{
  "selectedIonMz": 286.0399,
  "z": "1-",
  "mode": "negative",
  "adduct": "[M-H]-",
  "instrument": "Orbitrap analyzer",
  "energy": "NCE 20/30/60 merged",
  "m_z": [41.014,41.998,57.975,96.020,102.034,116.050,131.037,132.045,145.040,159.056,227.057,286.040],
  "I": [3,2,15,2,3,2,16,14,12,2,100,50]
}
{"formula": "C12H9N5O2S", "smiles": "O=C(Cn1ncc2ccccc2c1=O)Nc1nncs1"}
